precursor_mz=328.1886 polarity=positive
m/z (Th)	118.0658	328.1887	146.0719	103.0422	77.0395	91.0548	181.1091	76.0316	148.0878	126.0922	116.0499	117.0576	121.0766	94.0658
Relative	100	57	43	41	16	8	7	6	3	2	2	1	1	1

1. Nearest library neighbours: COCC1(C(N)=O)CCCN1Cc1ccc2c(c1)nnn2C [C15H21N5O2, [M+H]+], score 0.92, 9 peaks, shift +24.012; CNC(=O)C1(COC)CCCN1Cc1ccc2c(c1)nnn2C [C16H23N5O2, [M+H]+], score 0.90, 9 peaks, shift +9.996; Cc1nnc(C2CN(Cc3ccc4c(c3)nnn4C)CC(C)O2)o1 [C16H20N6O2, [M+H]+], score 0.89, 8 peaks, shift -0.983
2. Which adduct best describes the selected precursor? [M+H]+
3. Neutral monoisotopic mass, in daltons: 327.1808
4. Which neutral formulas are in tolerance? C13H30FN3OS2 (-0.3 ppm), C16H21N7O (+1.7 ppm), C11H21F4N7 (+5.7 ppm); 32 CHNOPSFCl formulas within 10 ppm
5. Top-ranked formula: C16H21N7O
6. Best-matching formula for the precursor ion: C16H22N7O+
7. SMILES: COC1CN(Cc2ccc3c(c2)nnn3C)CC1c1cn(C)nn1
8. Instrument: Bruker timsTOF Pro 2
9. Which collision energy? 20/40/60 eV combined
10. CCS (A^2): 182.3
